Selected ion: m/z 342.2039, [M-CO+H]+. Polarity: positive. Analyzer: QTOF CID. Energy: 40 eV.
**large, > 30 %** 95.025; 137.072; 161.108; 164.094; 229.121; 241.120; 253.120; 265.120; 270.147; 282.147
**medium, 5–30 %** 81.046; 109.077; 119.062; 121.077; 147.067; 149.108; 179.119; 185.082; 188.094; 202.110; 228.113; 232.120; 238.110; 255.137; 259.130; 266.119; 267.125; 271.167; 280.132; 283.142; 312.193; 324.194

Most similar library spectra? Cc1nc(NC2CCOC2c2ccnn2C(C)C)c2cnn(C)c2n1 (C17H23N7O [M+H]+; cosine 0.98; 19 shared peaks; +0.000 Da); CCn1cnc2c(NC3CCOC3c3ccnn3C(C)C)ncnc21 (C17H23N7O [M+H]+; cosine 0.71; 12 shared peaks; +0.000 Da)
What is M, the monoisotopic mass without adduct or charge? 369.1900
Candidate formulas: C14H28FN3O7 (+1.1 ppm), C18H31N3OS2 (+1.9 ppm), C12H29Cl2N9 (-2.1 ppm), C17H27N3O6 (+4.2 ppm), C15H33ClN3O3P (-8.9 ppm); 49 CHNOPSFCl formulas within 10 ppm
Formula: C17H27N3O6
Degree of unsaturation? 6
Any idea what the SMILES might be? CC(=O)N(CC(=O)O)CC1CN(C(=O)C2CCCN(C(C)=O)C2)CCO1
